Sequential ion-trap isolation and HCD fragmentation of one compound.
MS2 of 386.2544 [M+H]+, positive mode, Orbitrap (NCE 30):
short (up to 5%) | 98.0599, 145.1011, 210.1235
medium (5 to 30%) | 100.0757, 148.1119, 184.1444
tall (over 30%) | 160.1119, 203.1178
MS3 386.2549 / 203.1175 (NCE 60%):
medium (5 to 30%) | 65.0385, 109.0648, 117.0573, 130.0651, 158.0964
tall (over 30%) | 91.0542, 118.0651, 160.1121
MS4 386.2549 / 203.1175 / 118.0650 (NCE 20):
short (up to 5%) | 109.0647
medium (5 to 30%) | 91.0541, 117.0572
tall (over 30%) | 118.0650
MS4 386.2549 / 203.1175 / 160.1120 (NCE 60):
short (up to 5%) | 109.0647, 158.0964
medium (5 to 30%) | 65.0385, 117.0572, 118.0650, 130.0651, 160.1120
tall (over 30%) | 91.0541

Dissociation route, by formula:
C21H32N5O2+, minus C9H17N3O gives C12H15N2O+, minus C4H7NO gives C8H8N+
C21H32N5O2+, minus C9H17N3O gives C12H15N2O+, minus CHNO gives C11H14N+
FORMULA	C21H31N5O2
SMILES	O=C(NCc1ccccc1N1CCCC1)N1CCN(C(=O)N2CCCC2)CC1
